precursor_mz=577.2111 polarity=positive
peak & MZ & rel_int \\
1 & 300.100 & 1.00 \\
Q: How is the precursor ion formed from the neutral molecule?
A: [2M+Na]+
Q: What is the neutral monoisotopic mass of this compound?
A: 277.1103
Q: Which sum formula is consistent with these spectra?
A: C18H15NO2
Q: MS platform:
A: Bruker timsTOF Pro 2
Q: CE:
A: 40 eV
Q: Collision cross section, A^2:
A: 237.1
